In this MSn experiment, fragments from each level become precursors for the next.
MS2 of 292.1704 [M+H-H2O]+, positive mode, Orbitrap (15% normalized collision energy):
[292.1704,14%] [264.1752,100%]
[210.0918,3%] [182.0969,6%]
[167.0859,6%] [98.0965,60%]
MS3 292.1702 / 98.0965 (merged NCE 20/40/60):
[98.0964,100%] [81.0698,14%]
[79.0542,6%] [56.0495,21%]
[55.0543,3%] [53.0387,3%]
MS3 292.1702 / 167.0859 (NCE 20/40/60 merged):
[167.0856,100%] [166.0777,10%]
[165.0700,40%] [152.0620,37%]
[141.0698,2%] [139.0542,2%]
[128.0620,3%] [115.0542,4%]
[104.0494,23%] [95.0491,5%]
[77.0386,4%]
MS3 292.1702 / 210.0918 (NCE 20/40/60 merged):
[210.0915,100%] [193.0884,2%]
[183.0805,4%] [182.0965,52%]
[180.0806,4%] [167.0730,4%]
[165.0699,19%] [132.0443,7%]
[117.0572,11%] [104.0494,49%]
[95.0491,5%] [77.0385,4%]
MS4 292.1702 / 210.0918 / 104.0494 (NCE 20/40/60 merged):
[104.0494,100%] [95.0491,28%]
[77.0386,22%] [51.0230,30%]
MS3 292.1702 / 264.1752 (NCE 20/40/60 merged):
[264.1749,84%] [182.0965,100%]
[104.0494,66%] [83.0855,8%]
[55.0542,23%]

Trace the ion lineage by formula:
C20H22NO+, minus C14H10O gives C6H12N+
C20H22NO+, minus C7H11NO gives C13H11+
C20H22NO+, minus C6H10 gives C14H12NO+, minus C7H6O gives C7H6N+
C20H22NO+, minus CO gives C19H22N+
Anyone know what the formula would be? C20H23NO2
Best-matching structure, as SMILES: O=C(NC1CCCCC1)C(O)(c1ccccc1)c1ccccc1
What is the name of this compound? Benzenamine, N-cyclohexyl-alpha-hydroxy-alpha-phenyl-
